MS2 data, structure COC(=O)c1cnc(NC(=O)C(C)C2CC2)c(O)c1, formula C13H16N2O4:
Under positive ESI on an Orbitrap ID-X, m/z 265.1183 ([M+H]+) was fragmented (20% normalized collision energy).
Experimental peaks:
# major [>30%]
169.0609 [C7H9N2O3+]; 195.0402 [C8H7N2O4+]; 265.1185 [C13H17N2O4+]
# moderate [5-30%]
69.0698 [C5H9+]; 97.0648 [C6H9O+]
# minor [<5%]
209.0923 [C10H13N2O3+]; 247.1081 [C13H15N2O3+]
